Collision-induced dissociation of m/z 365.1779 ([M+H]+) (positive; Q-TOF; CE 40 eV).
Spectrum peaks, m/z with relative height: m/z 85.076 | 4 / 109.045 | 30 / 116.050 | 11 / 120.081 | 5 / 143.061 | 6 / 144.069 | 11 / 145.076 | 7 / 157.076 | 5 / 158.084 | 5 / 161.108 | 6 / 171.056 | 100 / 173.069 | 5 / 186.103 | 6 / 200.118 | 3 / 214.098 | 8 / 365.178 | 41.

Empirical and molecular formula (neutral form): C21H21FN4O. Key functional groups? amide; tertiary amine; benzene ring; piperazine; imidazole; aryl fluoride. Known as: 1-[(2-fluorophenyl)methyl]-4-(1-phenyl-1H-imidazole-5-carbonyl)piperazine. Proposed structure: O=C(c1cncn1-c1ccccc1)N1CCN(Cc2ccccc2F)CC1.
